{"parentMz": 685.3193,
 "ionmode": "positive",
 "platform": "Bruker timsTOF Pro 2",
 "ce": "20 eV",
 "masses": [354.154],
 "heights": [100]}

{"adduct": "[2M+Na]+", "formula": "C16H21N5O3"}
